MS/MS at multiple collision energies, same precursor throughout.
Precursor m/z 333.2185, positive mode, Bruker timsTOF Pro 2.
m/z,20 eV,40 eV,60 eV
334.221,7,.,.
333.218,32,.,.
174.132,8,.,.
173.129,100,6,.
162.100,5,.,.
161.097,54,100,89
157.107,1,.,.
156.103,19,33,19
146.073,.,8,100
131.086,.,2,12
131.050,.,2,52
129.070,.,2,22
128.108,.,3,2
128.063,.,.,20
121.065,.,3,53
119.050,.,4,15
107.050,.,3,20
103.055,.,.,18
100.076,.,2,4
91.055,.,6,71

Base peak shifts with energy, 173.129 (C8H17N2O2+) first, then 146.073 (C10H10O+) at the top of the ramp.
{"adduct": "[M+H]+", "formula": "C19H28N2O3", "smiles": "COc1cccc2c1CCCC2NCC1CCC(C(=O)N(C)C)O1", "name": "5-{[(5-methoxy-1,2,3,4-tetrahydronaphthalen-1-yl)amino]methyl}-N,N-dimethyloxolane-2-carboxamide"}
